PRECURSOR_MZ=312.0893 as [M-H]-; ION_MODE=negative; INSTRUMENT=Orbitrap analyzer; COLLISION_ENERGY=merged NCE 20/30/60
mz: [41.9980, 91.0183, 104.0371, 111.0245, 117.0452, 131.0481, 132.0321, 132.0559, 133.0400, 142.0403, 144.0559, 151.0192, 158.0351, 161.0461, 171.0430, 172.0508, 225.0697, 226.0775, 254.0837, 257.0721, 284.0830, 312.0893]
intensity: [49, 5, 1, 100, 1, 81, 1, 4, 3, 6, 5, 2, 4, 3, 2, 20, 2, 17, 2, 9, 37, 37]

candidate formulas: C15H20FNOS2 (-1.5 ppm), C15H12FN5O2 (-3.0 ppm), C7H14ClF2N9O (-3.9 ppm); 24 CHNOPSFCl formulas within 5 ppm
formula: C15H12FN5O2
groups: amide, benzene ring, aryl fluoride
smiles: O=C(COc1ccc(F)cc1)Nc1ccc(-n2cnnn2)cc1
